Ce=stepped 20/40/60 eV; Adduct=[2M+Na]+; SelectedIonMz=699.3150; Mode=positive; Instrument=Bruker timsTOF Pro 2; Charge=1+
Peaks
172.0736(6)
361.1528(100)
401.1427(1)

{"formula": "C20H22N2O3", "precursor_ion": "C40H44N4NaO6+", "name": "1-[1-(2,3-dihydro-1-benzofuran-3-yl)ethyl]-3-[(1R,2S)-2-hydroxy-2,3-dihydro-1H-inden-1-yl]urea", "smiles": "CC(NC(=O)NC1c2ccccc2CC1O)C1COc2ccccc21"}
